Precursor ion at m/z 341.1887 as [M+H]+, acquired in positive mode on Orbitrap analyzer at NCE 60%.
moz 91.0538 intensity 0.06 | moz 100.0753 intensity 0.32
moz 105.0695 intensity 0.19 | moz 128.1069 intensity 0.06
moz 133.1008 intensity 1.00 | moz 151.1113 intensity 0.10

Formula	C17H28N2O3S
Fragments	133.1008 C10H13+, 128.1069 C7H14NO+, 100.0753 C5H10NO+
Smiles	O=S(=O)(NCCCN1CCOCC1)c1c(C)c(C)cc(C)c1C
